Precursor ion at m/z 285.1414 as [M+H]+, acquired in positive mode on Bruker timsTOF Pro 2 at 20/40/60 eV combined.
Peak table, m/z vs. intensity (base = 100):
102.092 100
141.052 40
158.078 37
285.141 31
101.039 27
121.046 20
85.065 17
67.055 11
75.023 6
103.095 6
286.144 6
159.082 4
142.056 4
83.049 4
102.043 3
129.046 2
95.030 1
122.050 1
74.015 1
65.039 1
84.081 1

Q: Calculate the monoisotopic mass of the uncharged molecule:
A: 284.1336
Q: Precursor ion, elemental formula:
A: C14H19F2N2O2+
Q: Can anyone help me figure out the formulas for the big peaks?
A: 158.078 C8H10F2N+; 141.052 C8H7F2+; 102.092 C5H12NO+; 85.065 C5H9O+; 67.055 C5H7+
Q: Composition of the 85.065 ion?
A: C5H9O+
Q: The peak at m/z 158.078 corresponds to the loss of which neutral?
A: C6H9NO2
Q: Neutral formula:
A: C14H18F2N2O2
Q: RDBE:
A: 6
Q: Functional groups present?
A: urea, benzene ring, aryl fluoride
Q: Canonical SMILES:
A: O=C(NCCc1cc(F)ccc1F)NCC1CCOC1
Q: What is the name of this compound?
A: 1-[2-(2,5-difluorophenyl)ethyl]-3-[(oxolan-3-yl)methyl]urea
